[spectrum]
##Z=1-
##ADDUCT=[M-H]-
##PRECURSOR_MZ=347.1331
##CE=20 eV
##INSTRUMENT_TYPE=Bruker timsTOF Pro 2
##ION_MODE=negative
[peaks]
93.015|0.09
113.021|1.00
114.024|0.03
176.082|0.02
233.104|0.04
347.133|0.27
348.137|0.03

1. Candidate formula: C17H18F2N4O2
2. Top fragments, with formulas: 233.104 C11H13N4O2-, 113.021 C6H3F2-, 93.015 C6H2F-
3. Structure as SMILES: n1ccc(C2C(NC(=O)c3c(F)cccc3F)CCC(=O)N2C)n1C
